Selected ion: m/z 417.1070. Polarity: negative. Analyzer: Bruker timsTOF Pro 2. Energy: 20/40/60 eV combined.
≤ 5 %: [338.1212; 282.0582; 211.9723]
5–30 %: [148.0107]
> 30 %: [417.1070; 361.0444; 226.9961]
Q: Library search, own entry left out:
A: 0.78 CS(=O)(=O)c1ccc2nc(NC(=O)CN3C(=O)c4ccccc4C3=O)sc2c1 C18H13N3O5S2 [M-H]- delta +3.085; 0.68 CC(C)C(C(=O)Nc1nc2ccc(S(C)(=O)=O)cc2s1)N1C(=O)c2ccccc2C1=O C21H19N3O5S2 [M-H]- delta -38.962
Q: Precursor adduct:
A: [M-H]-
Q: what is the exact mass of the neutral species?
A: 418.1133
Q: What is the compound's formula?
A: C19H22N4O3S2
Q: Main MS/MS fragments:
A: 361.0444 C15H13N4O3S2-, 148.0107 C7H4N2S-
Q: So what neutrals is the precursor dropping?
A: C4H8 (butene) to 361.0444
Q: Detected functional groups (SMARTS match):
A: amide; sulfone; benzene ring; pyrazole; thiazole
Q: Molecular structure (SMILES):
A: CC(C)(C)n1nc(C(=O)Nc2nc3ccc(S(C)(=O)=O)cc3s2)cc1C1CC1
